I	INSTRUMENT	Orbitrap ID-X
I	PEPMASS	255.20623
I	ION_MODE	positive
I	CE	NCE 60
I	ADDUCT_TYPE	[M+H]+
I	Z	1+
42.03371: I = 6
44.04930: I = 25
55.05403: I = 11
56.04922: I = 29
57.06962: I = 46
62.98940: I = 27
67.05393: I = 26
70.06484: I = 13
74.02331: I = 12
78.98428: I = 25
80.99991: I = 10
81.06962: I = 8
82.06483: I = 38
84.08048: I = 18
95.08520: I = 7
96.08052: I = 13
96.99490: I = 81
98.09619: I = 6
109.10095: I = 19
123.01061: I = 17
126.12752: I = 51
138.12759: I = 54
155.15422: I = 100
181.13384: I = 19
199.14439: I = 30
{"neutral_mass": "254.1994", "precursor_ion": "C14H27N2O2+", "fragments": "155.15422 C9H19N2+, 138.12759 C9H16N+, 126.12752 C8H16N+", "neutral_losses": "C5H8O2 (C5H8O2 (Boc group as isobutene + CO2)) to 155.15422", "diagnostic_ions": "84.08048 = tetrahydropyridinium (piperidine type), 57.06962 = butyl cation", "formula": "C14H26N2O2", "rdbe": "3", "groups": "secondary amine, carbamate, piperidine", "smiles": "CC(C)(C)OC(=O)N1CC(CC2CCNCC2)C1"}
